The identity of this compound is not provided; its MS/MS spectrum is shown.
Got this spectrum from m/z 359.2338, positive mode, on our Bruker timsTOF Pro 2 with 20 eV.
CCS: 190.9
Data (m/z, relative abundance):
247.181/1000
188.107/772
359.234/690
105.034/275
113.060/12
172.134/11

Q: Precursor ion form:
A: [M+H]+
Q: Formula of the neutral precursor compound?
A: C21H30N2O3
Q: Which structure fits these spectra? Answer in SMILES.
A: CCCN(C(=O)C1CCOC1C)C1CCN(C(=O)c2ccccc2)CC1
